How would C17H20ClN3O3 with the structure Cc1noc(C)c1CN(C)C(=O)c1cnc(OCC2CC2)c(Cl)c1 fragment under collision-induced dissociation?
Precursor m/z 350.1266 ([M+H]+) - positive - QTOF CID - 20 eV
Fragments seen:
peaks:
  110.061: 328  # C6H8NO+
  210.032: 242  # C10H9ClNO2+
  241.074: 101  # C11H14ClN2O2+
  296.079: 1000  # C13H15ClN3O3+
  350.127: 983  # C17H21ClN3O3+
